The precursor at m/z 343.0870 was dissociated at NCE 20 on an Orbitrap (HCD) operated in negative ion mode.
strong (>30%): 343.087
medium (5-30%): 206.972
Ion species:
[M-H]-
Formula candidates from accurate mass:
C16H16N4O3S (-0.1 ppm), C16H14ClFN6 (-2.8 ppm), C10H17N8O2PS (+2.9 ppm), C9H19ClFN6O3P (+4.1 ppm); 46 CHNOPSFCl formulas within 5 ppm
What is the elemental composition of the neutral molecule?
C16H16N4O3S
